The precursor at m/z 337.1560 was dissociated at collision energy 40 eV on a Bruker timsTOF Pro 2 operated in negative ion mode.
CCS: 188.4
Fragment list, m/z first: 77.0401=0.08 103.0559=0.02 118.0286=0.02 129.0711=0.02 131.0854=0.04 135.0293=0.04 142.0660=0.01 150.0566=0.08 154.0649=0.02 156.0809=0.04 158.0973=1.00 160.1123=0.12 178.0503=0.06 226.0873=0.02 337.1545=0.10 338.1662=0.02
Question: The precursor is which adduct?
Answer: [M-H]-
Question: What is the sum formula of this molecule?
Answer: C20H22N2O3
Question: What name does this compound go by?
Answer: methyl 4-(4-phenylpiperidine-4-amido)benzoate
Question: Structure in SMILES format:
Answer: COC(=O)c1ccc(NC(=O)C2(c3ccccc3)CCNCC2)cc1
